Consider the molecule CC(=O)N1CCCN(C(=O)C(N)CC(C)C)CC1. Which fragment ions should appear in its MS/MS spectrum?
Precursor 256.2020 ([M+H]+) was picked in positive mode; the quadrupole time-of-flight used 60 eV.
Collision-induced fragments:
70.0650: 3.7, 72.0446: 6.9, 73.0766: 19.0, 84.0814: 19.8, 86.0970: 30.8, 100.0760: 32.2, 101.1079: 100.0, 126.0915: 3.3
CCS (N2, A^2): 158.6
